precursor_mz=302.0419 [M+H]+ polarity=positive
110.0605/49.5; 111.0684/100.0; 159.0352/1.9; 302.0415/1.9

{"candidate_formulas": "C7H12ClF4NO5 (+2.0 ppm), C13H13ClFNO2S (+2.2 ppm), C6H10ClF2N7OS (+7.3 ppm); 62 CHNOPSFCl formulas within 10 ppm", "formula": "C13H13ClFNO2S", "fragments": "111.0684 C6H9NO+; 110.0605 C6H8NO+", "groups": "benzene ring, aryl fluoride, aryl chloride", "smiles": "Cc1nc(CS(=O)Cc2c(F)cccc2Cl)oc1C", "instrument": "Bruker timsTOF Pro 2", "collision_energy": "20 eV", "ccs": "157.9"}
